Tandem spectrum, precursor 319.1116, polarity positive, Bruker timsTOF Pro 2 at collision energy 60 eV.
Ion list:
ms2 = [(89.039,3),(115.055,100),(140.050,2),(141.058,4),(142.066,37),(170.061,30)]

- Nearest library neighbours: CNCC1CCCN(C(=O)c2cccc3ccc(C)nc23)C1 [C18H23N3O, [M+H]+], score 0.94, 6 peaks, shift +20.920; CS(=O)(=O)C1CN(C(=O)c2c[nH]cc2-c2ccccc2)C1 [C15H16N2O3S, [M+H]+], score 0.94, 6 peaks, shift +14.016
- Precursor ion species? [M+H]+
- What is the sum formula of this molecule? C16H18N2O3S
- Structural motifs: amide; sulfone; benzene ring; pyrrolidine
- Structural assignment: CS(=O)(=O)C1CCN(C(=O)c2c[nH]cc2-c2ccccc2)C1
